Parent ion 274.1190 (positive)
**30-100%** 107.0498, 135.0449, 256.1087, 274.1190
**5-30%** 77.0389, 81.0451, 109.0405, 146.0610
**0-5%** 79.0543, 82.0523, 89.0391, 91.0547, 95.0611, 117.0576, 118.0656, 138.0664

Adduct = [M+H]+
Neutral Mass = 273.1113
Formula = C14H15N3O3
Fragments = 256.1087 C14H14N3O2+; 146.0610 C9H8NO+; 135.0449 C8H7O2+; 107.0498 C7H7O+; 77.0389 C6H5+
Smiles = CN(Cc1ccc(C(=O)O)cc1)C(=O)c1ccnn1C
Instrument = Bruker timsTOF Pro 2
Collision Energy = 20/40/60 eV combined
Ccs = 166.4
